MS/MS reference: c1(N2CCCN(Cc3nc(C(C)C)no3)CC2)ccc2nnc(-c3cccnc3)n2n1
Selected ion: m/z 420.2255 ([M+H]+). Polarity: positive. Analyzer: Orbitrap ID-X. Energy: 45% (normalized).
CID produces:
58.065: 2 = C3H8N+ | 70.065: 3 = C4H8N+ | 96.081: 3 = C6H10N+ | 111.091: 2 = C6H11N2+ | 133.076: 10 | 177.033: 2 | 188.049: 5 | 198.078: 2 = C10H8N5+ |
213.088: 2 = C10H9N6+ | 239.104: 9 = C12H11N6+ | 242.096: 2 | 251.104: 4 = C13H11N6+ | 265.120: 100 = C14H13N6+ | 308.162: 36 = C16H18N7+
